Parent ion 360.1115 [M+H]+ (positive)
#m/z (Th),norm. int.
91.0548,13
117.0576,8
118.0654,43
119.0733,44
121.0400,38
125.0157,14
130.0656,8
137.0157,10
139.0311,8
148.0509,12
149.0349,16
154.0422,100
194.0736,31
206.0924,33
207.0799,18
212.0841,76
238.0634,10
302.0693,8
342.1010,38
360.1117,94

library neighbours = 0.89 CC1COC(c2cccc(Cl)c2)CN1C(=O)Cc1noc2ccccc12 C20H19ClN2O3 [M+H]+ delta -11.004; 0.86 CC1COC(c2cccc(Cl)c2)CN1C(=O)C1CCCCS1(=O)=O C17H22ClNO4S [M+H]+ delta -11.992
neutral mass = 359.1037
formula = C18H18ClN3O3
fragments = 342.1010 C18H17ClN3O2+, 212.0841 C11H15ClNO+, 154.0422 C8H9ClN+, 119.0733 C8H9N+, 118.0654 C8H8N+
rdbe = 11
groups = amide; nitrile; benzene ring; morpholine; aryl chloride
smiles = Cc1onc(CC(=O)N2CC(c3ccccc3Cl)OCC2C)c1C#N
instrument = Bruker timsTOF Pro 2
collision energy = 20/40/60 eV combined
ccs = 177.9
